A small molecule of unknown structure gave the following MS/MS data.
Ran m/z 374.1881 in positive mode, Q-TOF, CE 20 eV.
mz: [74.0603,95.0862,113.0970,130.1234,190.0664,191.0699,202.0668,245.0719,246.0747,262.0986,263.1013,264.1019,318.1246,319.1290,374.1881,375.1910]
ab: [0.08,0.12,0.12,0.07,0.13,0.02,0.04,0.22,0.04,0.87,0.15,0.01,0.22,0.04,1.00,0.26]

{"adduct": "[M+H]+", "formula": "C20H24FN3O3", "smiles": "CC1(C)CC(NC(=O)NCc2ccc(Oc3ccc(F)cc3)nc2)CCO1", "name": "3-(2,2-dimethyloxan-4-yl)-1-{[6-(4-fluorophenoxy)pyridin-3-yl]methyl}urea"}
